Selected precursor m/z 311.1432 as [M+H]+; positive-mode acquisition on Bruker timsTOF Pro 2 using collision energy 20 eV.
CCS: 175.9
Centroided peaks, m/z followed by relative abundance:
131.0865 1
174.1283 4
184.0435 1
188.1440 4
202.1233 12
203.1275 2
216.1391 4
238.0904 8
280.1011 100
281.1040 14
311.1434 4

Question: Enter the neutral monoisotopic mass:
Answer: 310.1351
Question: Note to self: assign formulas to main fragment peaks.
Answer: 280.1011 C14H18NO3S+; 238.0904 C12H16NO2S+; 216.1391 C14H18NO+; 202.1233 C13H16NO+; 188.1440 C13H18N+; 174.1283 C12H16N+
Question: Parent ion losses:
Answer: CH5N (methylamine) to 280.1011
Question: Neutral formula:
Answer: C15H22N2O3S
Question: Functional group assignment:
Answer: amide; sulfonamide; benzene ring; piperidine
Question: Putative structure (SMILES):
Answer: CNS(=O)(=O)CC(=O)N1CCC(c2ccccc2C)CC1
Question: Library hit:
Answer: N-methyl-2-[4-(2-methylphenyl)piperidin-1-yl]-2-oxoethane-1-sulfonamide
